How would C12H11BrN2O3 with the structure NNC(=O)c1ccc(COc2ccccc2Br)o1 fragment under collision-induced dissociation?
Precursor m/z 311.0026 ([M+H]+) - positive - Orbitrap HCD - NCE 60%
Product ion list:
52.0306 / 29 = C4H4+
53.0384 / 9 = C4H5+
66.0336 / 8 = C4H4N+
67.0414 / 56 = C4H5N+
68.0254 / 55 = C4H4O+
79.0175 / 13 = C5H3O+
80.0254 / 16 = C5H4O+
81.0332 / 44 = C5H5O+
82.0410 / 9 = C5H6O+
94.0285 / 8 = C5H4NO+
95.0363 / 100 = C5H5NO+
96.0441 / 8 = C5H6NO+
108.0203 / 27 = C6H4O2+
109.0281 / 10 = C6H5O2+
111.0550 / 33 = C5H7N2O+
112.0390 / 10 = C5H6NO2+
121.0394 / 9 = C6H5N2O+
122.0234 / 11 = C6H4NO2+
124.0391 / 10 = C6H6NO2+
139.0500 / 20 = C6H7N2O2+
